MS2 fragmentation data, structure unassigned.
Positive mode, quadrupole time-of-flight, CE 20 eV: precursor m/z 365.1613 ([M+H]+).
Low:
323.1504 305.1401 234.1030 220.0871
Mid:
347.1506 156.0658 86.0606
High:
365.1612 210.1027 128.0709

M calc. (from [M+H]+): 365.1613 - 1.0073 = 364.1540 Da
Against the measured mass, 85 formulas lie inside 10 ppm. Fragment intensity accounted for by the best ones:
C13H20N10OS -0.6 ppm, 100%
C20H20N4O3 +1.3 ppm, 100%
C10H18F2N10O3 +2.4 ppm, 100%
Equal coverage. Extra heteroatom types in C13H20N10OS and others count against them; C20H20N4O3 stands (+1.3 ppm, RDBE 13).
Subformula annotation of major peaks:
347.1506 C20H19N4O2+, loss of water (H2O)
210.1027 C13H12N3+, loss of C7H9NO3
156.0658 C7H10NO3+, loss of C13H11N3
128.0709 C6H10NO2+, loss of C14H11N3O
86.0606 C4H8NO+, loss of C16H13N3O2
Cleaved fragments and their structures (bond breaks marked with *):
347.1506 *C1CC(C(=O)Nc2ccccc2-c2nc3ccccc3[nH]2)N(C(C)=O)C1
210.1027 *Nc1ccccc1-c1nc2ccccc2[nH]1
156.0658 *C(=O)C1CC(O)CN1C(C)=O
128.0709 *C1CC(O)CN1C(C)=O
The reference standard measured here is (2R,4R)-1-acetyl-N-[2-(1H-1,3-benzodiazol-2-yl)phenyl]-4-hydroxypyrrolidine-2-carboxamide, C20H20N4O3, c1ccc(NC(=O)C2CC(O)CN2C(C)=O)c(-c2nc3ccccc3[nH]2)c1.
